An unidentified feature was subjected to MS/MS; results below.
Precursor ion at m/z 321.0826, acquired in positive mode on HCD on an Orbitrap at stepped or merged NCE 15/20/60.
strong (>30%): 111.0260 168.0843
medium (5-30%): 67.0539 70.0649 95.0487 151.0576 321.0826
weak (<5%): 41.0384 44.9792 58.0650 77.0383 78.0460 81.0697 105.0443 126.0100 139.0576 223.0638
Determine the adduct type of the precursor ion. [M+H]+
Molecular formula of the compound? C16H17ClN2OS
Which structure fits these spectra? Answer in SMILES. O=C(Nc1ccccc1Cl)N(CCc1cccs1)C1CC1
